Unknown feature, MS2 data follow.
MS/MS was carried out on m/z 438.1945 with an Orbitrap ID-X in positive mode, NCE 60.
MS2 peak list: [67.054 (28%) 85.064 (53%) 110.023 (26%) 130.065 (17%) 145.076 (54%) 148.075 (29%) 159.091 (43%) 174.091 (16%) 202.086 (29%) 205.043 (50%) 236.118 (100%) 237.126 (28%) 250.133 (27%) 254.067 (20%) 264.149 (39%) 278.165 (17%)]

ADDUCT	[M+H]+
FORMULA	C23H27N5O2S
SMILES	CCCn1c(CCc2cccc(NS(=O)(=O)c3cnn(CC)c3)c2)nc2ccccc21
NAME	1-ETHYL-N-{3-[2-(1-PROPYL-1H-1,3-BENZODIAZOL-2-YL)ETHYL]PHENYL}-1H-PYRAZOLE-4-SULFONAMIDE
